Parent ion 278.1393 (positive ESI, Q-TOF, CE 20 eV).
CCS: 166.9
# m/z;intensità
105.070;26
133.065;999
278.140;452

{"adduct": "[M+H]+", "neutral_mass": "277.1314", "candidate_formulas": "C15H19NO4 (+2.2 ppm), C9H20N5O3P (+5.9 ppm), C12H23NO4S (-9.9 ppm); 16 CHNOPSFCl formulas within 10 ppm", "formula": "C15H19NO4", "rdbe": "7", "smiles": "Cc1ccc(C(=O)N2CCC(O)(C(=O)O)CC2)cc1C"}
